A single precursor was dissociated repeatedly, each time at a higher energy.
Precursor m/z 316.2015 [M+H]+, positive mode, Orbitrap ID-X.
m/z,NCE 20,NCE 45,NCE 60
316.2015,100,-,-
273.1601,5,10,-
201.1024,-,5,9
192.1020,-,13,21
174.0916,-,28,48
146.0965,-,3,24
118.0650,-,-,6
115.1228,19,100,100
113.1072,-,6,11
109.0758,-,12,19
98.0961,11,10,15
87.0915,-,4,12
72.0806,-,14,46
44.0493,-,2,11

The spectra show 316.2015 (C18H26N3O2+) as the strongest signal at low energy, with 115.1228 (C6H15N2+) taking its place at high energy.
{"formula": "C18H25N3O2", "smiles": "CCN1CCN(C(=O)Cc2cccc(N3CCCC3=O)c2)CC1"}
